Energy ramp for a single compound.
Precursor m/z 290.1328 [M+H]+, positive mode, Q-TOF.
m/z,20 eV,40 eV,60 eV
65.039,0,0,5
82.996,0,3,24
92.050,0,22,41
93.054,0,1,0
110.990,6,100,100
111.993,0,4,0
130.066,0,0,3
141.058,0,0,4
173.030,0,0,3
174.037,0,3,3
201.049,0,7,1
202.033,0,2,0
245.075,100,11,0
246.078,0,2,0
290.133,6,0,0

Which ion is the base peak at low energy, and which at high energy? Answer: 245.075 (C13H13N2OS+) and 110.990 (C5H3OS+), respectively.
Which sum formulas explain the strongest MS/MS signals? 245.075 C13H13N2OS+, 110.990 C5H3OS+, 92.050 C6H6N+, 82.996 C4H3S+
Which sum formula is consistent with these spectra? C15H19N3OS
What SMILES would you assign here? C(CN(C)C)N(Cc1ccccn1)C(=O)c1ccsc1
